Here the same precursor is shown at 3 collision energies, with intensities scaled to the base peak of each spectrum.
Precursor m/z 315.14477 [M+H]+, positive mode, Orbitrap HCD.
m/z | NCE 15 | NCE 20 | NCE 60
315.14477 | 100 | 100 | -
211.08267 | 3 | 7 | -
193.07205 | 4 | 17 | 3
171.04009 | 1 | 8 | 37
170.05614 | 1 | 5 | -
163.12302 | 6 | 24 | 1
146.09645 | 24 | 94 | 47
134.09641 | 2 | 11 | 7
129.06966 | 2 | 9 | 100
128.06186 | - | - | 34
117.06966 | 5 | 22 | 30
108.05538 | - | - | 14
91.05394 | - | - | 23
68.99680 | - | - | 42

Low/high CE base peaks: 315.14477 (C16H19N4O3+) / 129.06966 (C10H9+).
Elemental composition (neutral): C16H18N4O3. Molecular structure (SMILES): Cn1c(=O)[nH]cc(C(=O)N2CC(N)C(c3ccccc3)C2)c1=O.
